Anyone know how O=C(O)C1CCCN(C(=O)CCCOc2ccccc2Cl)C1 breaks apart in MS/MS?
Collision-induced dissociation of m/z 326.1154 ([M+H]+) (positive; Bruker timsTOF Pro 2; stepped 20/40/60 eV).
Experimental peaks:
MINOR (up to 5%): 197.0371,308.1053. MODERATE (5 to 30%): 84.0820,112.0768,128.0713,130.0871,326.1158. MAJOR (over 30%): 198.1135.
